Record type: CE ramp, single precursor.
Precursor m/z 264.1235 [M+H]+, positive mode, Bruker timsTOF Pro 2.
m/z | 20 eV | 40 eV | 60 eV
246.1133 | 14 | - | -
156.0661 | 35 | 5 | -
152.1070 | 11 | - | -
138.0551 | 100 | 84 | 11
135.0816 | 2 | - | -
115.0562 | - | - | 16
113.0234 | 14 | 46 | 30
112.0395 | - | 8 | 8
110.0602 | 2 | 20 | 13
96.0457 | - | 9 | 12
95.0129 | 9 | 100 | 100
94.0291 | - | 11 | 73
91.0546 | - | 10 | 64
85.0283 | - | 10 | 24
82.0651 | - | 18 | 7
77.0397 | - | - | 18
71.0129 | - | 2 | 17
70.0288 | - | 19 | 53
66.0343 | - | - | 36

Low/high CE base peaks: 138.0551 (C7H8NO2+) / 95.0129 (C5H3O2+).
{"fragments": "246.1133 C14H16NO3+; 156.0661 C7H10NO3+; 152.1070 C9H14NO+; 138.0551 C7H8NO2+; 115.0562 C9H7+; 113.0234 C5H5O3+; 110.0602 C6H8NO+; 96.0457 C5H6NO+", "formula": "C14H17NO4", "smiles": "Cc1ccccc1OCCNC(=O)C1CC1C(=O)O"}
